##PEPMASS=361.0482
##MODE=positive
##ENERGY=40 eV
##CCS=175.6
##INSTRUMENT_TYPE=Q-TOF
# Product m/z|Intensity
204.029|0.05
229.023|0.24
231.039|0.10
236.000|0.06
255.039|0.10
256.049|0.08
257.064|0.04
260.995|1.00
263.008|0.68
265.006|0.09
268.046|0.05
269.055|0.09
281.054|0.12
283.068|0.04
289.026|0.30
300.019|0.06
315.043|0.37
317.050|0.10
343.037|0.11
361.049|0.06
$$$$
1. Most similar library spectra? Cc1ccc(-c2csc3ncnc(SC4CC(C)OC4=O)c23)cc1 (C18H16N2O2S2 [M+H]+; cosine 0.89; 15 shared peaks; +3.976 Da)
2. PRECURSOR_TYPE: [M+H]+
3. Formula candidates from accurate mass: C17H13FN2O2S2 (+1.9 ppm), C12H14ClF4N2O2P (-2.3 ppm), C9H15ClF5N2O3P (-5.5 ppm), C16H12ClF3O4 (+9.2 ppm); 165 CHNOPSFCl formulas within 10 ppm
4. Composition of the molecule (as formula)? C17H13FN2O2S2
5. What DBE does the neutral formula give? 12
6. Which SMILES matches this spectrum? C1(Sc2ncnc3scc(-c4ccc(F)cc4)c23)CC(C)OC1=O
7. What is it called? 3-{[5-(4-fluorophenyl)thieno[2,3-d]pyrimidin-4-yl]sulfanyl}-5-methyloxolan-2-one
